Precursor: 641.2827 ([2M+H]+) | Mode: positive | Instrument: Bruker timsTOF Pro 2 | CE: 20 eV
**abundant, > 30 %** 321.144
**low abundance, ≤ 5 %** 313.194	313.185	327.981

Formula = C16H20N2O5
